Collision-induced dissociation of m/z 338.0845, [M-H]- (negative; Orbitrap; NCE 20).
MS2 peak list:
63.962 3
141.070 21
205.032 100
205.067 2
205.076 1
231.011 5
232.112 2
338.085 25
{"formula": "C19H17NO3S", "smiles": "Cc1cccc(NC(=O)CS(=O)(=O)c2ccc3ccccc3c2)c1"}
